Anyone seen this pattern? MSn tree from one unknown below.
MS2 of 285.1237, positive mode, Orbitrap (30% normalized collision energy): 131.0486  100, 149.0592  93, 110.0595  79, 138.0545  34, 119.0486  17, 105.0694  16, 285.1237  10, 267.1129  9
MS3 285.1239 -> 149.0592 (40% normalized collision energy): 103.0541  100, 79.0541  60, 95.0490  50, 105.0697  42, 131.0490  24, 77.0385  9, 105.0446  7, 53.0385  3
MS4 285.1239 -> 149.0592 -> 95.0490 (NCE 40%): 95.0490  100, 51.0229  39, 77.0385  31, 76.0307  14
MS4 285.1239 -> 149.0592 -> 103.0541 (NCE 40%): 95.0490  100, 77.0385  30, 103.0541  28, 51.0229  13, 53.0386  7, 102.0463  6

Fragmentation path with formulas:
C16H17N2O3+ -(C7H8N2O)-> C9H9O2+ -(C3H2O)-> C6H7O+
C16H17N2O3+ -(C7H8N2O)-> C9H9O2+ -(CH2O2)-> C8H7+
1. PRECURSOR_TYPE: [M+H]+
2. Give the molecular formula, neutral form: C16H16N2O3
3. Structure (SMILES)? Cc1cccc(C(=O)NCCc2ccc(C(=O)O)cc2)n1
